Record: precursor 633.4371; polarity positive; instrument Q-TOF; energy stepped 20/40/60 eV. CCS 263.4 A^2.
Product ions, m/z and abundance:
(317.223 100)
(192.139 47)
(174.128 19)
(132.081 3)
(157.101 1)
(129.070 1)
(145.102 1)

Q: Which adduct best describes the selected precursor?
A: [2M+H]+
Q: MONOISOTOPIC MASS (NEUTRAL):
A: 316.2151
Q: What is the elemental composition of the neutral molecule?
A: C19H28N2O2
Q: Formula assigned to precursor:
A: C38H57N4O4+
Q: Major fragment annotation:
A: 317.223 C19H29N2O2+, 192.139 C12H18NO+, 174.128 C12H16N+
Q: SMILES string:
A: O=C(NC1CCCCC1)N1CCC(CO)(c2ccccc2)CC1
